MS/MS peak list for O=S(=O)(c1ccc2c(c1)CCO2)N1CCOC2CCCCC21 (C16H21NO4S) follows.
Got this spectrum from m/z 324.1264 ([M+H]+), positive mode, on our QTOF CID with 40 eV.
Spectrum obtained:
> 30 %: 119.0496; 135.0445. 5–30 %: 91.0546; 98.0604; 140.1074; 141.1150; 183.0114. ≤ 5 %: 81.0702; 124.1126; 185.0073; 226.0531.
